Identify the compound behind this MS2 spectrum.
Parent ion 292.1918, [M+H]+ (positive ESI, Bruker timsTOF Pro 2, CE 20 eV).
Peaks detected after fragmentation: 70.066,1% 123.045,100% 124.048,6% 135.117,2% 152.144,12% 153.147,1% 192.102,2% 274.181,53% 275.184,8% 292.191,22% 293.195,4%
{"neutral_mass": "291.1834", "formula": "C17H25NO3", "smiles": "Cc1coc(C)c1C(=O)N1CCCC1C1CCCCC1O", "name": "2-[1-(2,4-dimethylfuran-3-carbonyl)pyrrolidin-2-yl]cyclohexan-1-ol"}
